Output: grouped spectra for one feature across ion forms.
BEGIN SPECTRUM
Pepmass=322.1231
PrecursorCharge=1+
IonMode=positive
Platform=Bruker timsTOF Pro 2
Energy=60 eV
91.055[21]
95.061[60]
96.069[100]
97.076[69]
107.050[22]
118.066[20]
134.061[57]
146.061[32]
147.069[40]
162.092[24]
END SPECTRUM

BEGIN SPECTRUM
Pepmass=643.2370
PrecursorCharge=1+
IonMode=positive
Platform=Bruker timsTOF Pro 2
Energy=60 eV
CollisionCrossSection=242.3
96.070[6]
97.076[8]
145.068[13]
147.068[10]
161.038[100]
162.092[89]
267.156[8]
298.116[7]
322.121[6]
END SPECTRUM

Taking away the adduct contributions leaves 321.1158 from 322.1231 as [M+H]+, 321.1149 from 643.2370 as [2M+H]+.
formula: C15H19N3O3S
fragments: from the [M+H]+ precursor, 147.069 C9H9NO+, 134.061 C8H8NO+, 97.076 C5H9N2+, 96.069 C5H8N2+, 95.061 C5H7N2+
smiles: Cc1ccc2c(c1)OC(C)CN2S(=O)(=O)c1c(C)n[nH]c1C
name: 4-[(3,5-dimethyl-1H-pyrazol-4-yl)sulfonyl]-2,7-dimethyl-3,4-dihydro-2H-1,4-benzoxazine
